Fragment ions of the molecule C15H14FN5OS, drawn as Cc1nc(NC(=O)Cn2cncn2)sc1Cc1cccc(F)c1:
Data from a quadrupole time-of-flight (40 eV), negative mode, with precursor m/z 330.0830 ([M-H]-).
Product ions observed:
68.0269 3 C2H2N3-
80.0258 3 C3H2N3-
108.0212 25 C4H2N3O-
112.0106 100 C4H4N2S-
146.0417 10
150.0422 21
153.0184 7
187.0676 6
194.0447 27 C10H9FNS-
221.0558 15 C11H10FN2S-
